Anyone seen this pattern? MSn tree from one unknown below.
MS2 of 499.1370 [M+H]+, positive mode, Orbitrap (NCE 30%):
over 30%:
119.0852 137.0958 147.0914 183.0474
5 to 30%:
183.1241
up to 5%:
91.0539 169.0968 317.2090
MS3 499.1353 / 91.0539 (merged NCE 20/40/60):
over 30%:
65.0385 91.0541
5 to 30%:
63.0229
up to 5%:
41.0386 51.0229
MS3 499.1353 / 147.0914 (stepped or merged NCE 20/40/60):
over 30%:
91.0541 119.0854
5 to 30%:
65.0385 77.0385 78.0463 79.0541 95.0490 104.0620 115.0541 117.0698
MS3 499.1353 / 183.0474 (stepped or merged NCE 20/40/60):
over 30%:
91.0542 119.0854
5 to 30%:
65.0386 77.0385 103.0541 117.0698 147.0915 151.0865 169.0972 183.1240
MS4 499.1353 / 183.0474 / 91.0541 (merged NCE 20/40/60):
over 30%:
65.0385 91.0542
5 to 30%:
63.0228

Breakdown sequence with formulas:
C25H27N2O5S2+, minus C16H16N2O3S gives C9H11O2S+
Formula	C25H26N2O5S2
Smiles	Cc1cc(C)c(S(=O)(=O)n2c(=O)n(S(=O)(=O)c3cc(C)c(C)cc3C)c3ccccc32)cc1C
Name	1,3-bis[(2,4,5-trimethylphenyl)sulfonyl]-1,3-dihydro-2H-benzimidazol-2-one
